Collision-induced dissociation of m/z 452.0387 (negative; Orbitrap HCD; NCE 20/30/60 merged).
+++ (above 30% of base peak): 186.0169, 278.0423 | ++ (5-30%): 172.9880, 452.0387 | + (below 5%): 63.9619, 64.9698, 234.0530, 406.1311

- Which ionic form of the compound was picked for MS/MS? [M-H]-
- Which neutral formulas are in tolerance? C14H13ClN9O5P (-1.3 ppm), C18H13F6NO4S (-2.1 ppm), C20H20ClNO5S2 (-2.6 ppm), C9H21ClF4N5O3PS2 (+2.6 ppm); 175 CHNOPSFCl formulas within 5 ppm
- Which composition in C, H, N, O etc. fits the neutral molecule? C18H13F6NO4S
- Is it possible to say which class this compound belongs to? Diphenylethers
- Common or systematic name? BAY 59-3074
- SMILES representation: N#Cc1c(Oc2cccc(OS(=O)(=O)CCCC(F)(F)F)c2)cccc1C(F)(F)F
